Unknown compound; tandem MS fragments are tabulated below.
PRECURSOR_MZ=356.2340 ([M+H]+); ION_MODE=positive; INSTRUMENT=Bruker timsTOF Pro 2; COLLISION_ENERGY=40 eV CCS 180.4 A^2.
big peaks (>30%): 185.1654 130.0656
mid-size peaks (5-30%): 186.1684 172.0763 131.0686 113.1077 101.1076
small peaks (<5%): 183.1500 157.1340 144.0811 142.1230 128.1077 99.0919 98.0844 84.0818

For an [M+H]+ ion, the uncharged species has mass 356.2340 - 1.0073 = 355.2267 Da.
Mass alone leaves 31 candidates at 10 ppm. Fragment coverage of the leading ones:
C14H29N9S +0.2 ppm, 57%
C21H29N3O2 +2.1 ppm, 94%
C14H26FN9O +6.4 ppm, 92%
C17H25N9 +9.7 ppm, 57%
Formula C21H29N3O2 matches the most product ion signal (+2.1 ppm, 9 rings plus double bonds).
Observed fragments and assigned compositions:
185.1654 C10H21N2O+, loss of C11H9NO
172.0763 C11H10NO+, loss of C10H20N2O
130.0656 C9H8N+, loss of C12H22N2O2
113.1077 C6H13N2+, loss of C15H17NO2
101.1076 C5H13N2+, loss of C16H17NO2
Fragment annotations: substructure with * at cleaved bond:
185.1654 *N1CCN(C2CCOCC2)CC1C
172.0763 *C(=O)CCc1ccc2[nH]ccc2c1
130.0656 *Cc1ccc2[nH]ccc2c1
101.1076 *N1CCN(*)C(C)C1
Matched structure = 3-(1H-indol-5-yl)-1-[(2R)-2-methyl-4-(oxan-4-yl)piperazin-1-yl]propan-1-one, C21H29N3O2, CC1CN(C2CCOCC2)CCN1C(=O)CCc1ccc2[nH]ccc2c1
